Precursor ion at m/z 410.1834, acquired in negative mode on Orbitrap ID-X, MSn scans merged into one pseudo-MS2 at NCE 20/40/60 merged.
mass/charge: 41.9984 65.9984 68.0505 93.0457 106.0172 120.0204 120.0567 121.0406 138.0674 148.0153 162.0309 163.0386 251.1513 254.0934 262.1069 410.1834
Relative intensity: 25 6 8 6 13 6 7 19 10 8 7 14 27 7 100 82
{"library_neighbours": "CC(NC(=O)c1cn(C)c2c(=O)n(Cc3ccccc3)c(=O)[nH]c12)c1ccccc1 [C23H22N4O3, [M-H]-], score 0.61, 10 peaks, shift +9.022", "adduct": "[M-H]-", "neutral_mass": "411.1907", "formula": "C21H25N5O4", "fragments": "254.0934 C14H12N3O2-; 163.0386 C7H5N3O2-; 138.0674 C6H8N3O-; 68.0505 C4H6N-; 41.9984 CNO-", "diagnostic_ions": "41.9984 = cyanate", "smiles": "Cc1ccc(-n2c(=O)[nH]c3c(C(=O)NCCN4CCOCC4)cn(C)c3c2=O)cc1"}
